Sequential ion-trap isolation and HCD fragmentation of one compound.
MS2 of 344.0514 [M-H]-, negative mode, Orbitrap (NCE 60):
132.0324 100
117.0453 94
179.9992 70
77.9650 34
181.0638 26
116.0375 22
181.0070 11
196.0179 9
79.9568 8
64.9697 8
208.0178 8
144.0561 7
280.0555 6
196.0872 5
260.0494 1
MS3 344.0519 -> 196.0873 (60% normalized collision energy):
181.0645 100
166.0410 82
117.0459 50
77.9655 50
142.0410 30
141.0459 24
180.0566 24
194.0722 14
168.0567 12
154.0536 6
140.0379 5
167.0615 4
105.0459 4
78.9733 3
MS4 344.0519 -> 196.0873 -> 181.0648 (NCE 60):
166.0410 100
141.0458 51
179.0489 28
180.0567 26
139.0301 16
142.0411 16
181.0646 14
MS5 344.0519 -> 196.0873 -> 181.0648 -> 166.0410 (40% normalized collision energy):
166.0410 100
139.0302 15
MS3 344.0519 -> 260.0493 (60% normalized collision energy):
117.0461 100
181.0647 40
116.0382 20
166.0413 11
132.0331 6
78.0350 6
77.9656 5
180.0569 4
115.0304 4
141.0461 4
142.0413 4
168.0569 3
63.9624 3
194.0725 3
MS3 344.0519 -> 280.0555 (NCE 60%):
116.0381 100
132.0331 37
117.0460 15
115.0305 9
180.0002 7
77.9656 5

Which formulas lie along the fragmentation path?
C13H12F2N3O4S- -(CHFO2)-> C12H11FN3O2S-
FORMULA: C13H13F2N3O4S
SMILES: O=C(O)C1CN(S(=O)(=O)c2c[nH]c3ncccc23)CCC1(F)F
